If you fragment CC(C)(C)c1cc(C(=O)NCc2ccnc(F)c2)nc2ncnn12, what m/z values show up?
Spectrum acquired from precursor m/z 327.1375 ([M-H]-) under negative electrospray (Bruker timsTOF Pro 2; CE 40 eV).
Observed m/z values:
BEGIN PEAKS
(96.0253, 10) [C5H3FN-];
(123.0365, 2) [C6H4FN2-];
(148.0882, 100);
(151.0318, 5) [C7H4FN2O-];
(175.1001, 2)
END PEAKS
